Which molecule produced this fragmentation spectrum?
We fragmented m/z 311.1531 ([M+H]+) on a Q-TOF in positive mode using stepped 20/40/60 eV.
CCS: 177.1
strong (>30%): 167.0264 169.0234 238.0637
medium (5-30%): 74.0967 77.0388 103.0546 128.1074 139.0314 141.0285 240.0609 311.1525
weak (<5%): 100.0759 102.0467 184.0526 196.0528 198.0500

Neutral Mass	310.1448
Precursor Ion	C16H24ClN2O2+
Fragments	238.0637 C12H13ClNO2+, 167.0264 C9H8ClO+, 103.0546 C8H7+
Neutral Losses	C4H11N (diethylamine) to 238.0637
Diagnostic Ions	77.0388 = phenyl
Formula	C16H23ClN2O2
Rdbe	6
Groups	amide, benzene ring, aryl chloride
Smiles	CCN(CC)C(=O)CCNC(=O)c1cc(C)c(C)cc1Cl
